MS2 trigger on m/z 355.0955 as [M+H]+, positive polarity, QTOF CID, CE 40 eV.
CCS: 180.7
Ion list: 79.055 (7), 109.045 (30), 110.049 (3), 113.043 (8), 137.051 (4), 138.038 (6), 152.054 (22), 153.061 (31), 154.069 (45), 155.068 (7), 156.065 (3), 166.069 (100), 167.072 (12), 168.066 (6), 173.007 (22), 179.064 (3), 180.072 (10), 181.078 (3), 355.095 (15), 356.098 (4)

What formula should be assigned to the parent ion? C16H20FN2O2S2+
Product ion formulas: 173.007 C7H6FO2S+, 153.061 C8H11NS+, 109.045 C7H6F+
Give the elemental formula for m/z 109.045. C7H6F+
Determine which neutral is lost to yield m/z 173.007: C9H14N2S
Formula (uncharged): C16H19FN2O2S2
Canonical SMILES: S(=O)(=O)(NCCc1nc2c(s1)CCCC2)c1ccc(C)c(F)c1
